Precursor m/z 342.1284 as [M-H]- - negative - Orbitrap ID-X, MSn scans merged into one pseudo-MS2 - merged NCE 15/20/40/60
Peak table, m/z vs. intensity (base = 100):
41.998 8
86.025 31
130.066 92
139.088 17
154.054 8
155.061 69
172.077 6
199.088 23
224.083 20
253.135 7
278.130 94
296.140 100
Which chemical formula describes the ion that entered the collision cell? C18H20N3O2S-. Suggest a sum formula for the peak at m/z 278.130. C17H16N3O-. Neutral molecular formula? C18H21N3O2S. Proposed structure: Cc1cccc2cc(C(=O)N3CSCC3C(=O)NCC3CC3)[nH]c12.
